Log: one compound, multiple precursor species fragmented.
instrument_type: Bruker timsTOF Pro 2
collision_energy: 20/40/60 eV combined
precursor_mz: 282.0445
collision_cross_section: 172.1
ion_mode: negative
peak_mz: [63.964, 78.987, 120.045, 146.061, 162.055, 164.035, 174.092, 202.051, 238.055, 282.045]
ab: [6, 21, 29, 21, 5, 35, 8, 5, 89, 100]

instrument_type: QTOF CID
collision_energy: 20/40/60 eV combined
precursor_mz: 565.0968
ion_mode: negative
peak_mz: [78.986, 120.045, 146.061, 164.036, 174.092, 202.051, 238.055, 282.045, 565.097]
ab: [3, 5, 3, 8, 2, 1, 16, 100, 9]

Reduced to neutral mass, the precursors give 283.0518 from 282.0445 as [M-H]-; 283.0520 from 565.0968 as [2M-H]-.
1. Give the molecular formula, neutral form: C12H13NO5S
2. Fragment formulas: from the [M-H]- precursor, 238.055 C11H12NO3S-, 164.035 C8H6NO3-, 146.061 C9H8NO-, 120.045 C7H6NO-, 78.987 CH3O2S-
3. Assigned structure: O=C(O)c1cccc(C(=O)NC2CCS(=O)(=O)C2)c1
